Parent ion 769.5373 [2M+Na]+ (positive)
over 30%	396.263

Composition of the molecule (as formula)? C22H35N3O2. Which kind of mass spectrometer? Bruker timsTOF Pro 2. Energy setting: 20/40/60 eV combined. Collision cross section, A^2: 282.7.
